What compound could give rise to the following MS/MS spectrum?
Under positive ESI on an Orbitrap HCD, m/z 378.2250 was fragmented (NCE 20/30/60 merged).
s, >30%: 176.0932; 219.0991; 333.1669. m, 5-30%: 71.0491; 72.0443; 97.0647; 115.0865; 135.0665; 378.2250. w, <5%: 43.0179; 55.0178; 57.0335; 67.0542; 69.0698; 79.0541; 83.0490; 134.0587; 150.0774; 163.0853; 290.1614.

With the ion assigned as [M+H]+, the free molecule has mass 378.2250 - 1.0073 = 377.2177.
Candidate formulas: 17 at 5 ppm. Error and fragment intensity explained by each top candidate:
C19H30F3NO3 -0.1 ppm, 69%
C17H27N7O3 +0.5 ppm, 100%
C17H35N3O2S2 +1.7 ppm, 74%
Flag: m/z 176.0932 has no C17H35N3O2S2-derived formula; C17H27N7O3 gives C8H10N5+.
Since C17H27N7O3 explains more fragment intensity than any rival, it was chosen (+0.5 ppm, RDBE 8).
Fragment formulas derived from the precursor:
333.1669 C15H21N6O3+, loss of dimethylamine or ethylamine (C2H7N)
219.0991 C9H11N6O+, loss of C8H17NO2
176.0932 C8H10N5+, loss of C9H18N2O3
135.0665 C6H7N4+, loss of C11H21N3O3
115.0865 C5H11N2O+, loss of C12H17N5O2
72.0443 C3H6NO+, loss of C14H22N6O2
71.0491 C4H7O+, loss of C13H21N7O2
Substructures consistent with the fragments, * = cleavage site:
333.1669 *C(=O)NCCN(C)c1ncnc2c1ncn2CC(O)C1CCCO1
219.0991 *C(=O)NCCN(C)c1ncnc2c1ncn2*
135.0665 *Cn1cnc2c(*)ncnc21
115.0865 *CCNC(=O)N(C)C
The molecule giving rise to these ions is CN(C)C(=O)NCCN(C)c1ncnc2c1ncn2CC(O)C1CCCO1 (C17H27N7O3).
